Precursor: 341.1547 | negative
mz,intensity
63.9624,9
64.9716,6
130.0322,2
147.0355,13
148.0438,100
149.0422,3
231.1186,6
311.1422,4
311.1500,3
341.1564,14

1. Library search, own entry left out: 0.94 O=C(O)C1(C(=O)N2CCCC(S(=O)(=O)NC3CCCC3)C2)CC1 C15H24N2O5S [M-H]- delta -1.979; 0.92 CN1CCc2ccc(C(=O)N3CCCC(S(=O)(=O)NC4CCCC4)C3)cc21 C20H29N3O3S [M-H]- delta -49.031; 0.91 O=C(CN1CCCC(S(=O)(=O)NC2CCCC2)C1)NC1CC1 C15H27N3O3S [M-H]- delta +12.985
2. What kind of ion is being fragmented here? [M-H]-
3. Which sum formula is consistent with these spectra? C16H26N2O4S
4. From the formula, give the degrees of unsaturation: 5
5. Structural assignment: O=S(=O)(NC1CCCC1)C1CCCN(Cc2ccc(CO)o2)C1
6. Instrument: Bruker timsTOF Pro 2
7. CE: 40 eV
8. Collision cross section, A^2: 186.7
